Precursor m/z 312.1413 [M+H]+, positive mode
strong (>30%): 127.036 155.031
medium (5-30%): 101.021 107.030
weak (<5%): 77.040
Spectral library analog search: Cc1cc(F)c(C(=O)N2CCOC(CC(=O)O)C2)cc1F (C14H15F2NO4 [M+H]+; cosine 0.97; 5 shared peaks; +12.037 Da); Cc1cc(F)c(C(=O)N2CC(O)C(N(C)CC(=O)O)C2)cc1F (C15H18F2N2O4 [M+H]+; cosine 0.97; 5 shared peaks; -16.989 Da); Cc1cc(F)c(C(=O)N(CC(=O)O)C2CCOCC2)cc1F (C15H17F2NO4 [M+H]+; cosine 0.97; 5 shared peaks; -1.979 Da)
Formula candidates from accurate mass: C13H20F3NO4 (-1.3 ppm), C16H19F2NO3 (+2.3 ppm), C10H21N3O8 (+3.7 ppm), C9H22FN7S2 (-7.0 ppm); 29 CHNOPSFCl formulas within 10 ppm
What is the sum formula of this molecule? C16H19F2NO3
List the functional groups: carboxylic acid, amide, benzene ring, piperidine, aryl fluoride
Elucidated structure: C(=O)(O)CCC1CCCN(C(=O)c2cc(F)c(C)cc2F)C1
MS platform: Bruker timsTOF Pro 2
Collision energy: 60 eV
Collision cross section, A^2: 167.1
